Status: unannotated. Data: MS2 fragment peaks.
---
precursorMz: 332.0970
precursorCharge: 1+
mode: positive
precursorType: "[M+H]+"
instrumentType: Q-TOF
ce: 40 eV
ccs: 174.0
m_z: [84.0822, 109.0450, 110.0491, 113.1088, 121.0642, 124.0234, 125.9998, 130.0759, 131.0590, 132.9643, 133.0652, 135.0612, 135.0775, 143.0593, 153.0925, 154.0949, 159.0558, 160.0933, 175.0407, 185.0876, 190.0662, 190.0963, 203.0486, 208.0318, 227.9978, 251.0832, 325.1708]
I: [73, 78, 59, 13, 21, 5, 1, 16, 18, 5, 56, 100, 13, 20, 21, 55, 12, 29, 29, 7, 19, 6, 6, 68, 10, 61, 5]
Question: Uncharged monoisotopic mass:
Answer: 331.0890
Question: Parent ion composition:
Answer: C14H19FNO5S+
Question: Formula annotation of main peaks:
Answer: 143.0593 C6H9NO3+; 109.0450 C7H6F+; 84.0822 C5H10N+
Question: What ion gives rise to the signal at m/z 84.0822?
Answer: C5H10N+
Question: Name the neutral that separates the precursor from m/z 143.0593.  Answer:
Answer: C8H10FO2S
Question: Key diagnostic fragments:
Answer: 109.0450 = fluorobenzyl
Question: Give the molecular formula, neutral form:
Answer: C14H18FNO5S
Question: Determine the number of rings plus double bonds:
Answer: 6
Question: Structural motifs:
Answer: carboxylic acid, methoxy, sulfonamide, benzene ring, pyrrolidine, aryl fluoride
Question: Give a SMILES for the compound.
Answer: COCC1(C(=O)O)CCCN1S(=O)(=O)Cc1cccc(F)c1
